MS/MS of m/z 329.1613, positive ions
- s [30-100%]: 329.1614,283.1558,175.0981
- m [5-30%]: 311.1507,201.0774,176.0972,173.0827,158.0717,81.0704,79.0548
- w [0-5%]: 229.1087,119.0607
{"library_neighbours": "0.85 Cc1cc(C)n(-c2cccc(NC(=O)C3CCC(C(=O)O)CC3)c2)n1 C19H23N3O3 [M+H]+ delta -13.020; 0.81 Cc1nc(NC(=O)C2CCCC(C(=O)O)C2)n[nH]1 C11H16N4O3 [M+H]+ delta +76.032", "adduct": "[M+H]+", "candidate_formulas": "C17H20N4O3 (+1.5 ppm), C11H26Cl2N6O (-1.5 ppm), C15H17FN8 (-6.1 ppm); 44 CHNOPSFCl formulas within 10 ppm", "formula": "C17H20N4O3", "precursor_ion": "C17H21N4O3+", "smiles": "Cc1nc(-c2cccc(NC(=O)C3CCC(C(=O)O)CC3)c2)n[nH]1", "instrument": "Bruker timsTOF Pro 2", "collision_energy": "stepped 20/40/60 eV", "ccs": "193.3"}
